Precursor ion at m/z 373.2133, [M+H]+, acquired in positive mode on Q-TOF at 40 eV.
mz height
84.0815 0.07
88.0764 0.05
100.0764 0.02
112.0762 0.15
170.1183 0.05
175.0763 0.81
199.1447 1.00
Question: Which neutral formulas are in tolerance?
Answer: C21H28N2O4 (+3.0 ppm), C16H29ClN6O2 (+5.3 ppm), C14H33N2O7P (+9.4 ppm); 56 CHNOPSFCl formulas within 10 ppm
Question: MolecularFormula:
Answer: C21H28N2O4
Question: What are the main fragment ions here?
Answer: 199.1447 C10H19N2O2+; 175.0763 C11H11O2+; 170.1183 C9H16NO2+; 112.0762 C6H10NO+; 88.0764 C4H10NO+; 84.0815 C5H10N+
Question: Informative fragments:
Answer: 100.0764 = methylene-morpholinium; 84.0815 = tetrahydropyridinium (piperidine type)
Question: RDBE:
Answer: 9
Question: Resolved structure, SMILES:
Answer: C1(C(=O)N2CCOCC2)CCCN(C(=O)c2cc3c(cc2O)CCCC3)C1
